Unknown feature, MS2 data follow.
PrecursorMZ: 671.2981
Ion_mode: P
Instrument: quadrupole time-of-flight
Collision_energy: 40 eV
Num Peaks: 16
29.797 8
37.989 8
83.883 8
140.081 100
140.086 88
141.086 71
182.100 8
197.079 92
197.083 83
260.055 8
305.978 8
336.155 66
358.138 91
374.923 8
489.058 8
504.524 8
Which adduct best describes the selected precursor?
[2M+H]+
What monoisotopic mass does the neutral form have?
335.1445
Main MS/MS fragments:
140.081 C6H10N3O+
What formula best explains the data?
C17H19F2N3O2
Report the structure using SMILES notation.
Cc1cc(CC(=O)NC2(c3ccc(F)cc3F)CCOCC2)n[nH]1
